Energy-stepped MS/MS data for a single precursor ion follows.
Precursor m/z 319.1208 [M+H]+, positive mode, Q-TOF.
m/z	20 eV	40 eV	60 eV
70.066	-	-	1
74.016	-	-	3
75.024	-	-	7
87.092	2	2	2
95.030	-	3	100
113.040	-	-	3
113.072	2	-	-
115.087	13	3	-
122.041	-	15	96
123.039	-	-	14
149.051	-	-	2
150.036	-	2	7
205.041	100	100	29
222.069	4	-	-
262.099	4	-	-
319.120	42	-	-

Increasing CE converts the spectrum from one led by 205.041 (C10H6FN2O2+) to one led by 95.030 (C6H4F+).
{"fragments": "205.041 C10H6FN2O2+, 115.087 C5H11N2O+, 95.030 C6H4F+", "formula": "C15H15FN4O3", "smiles": "CN(C(=O)c1nn(-c2ccc(F)cc2)cc1O)C1CCNC1=O"}
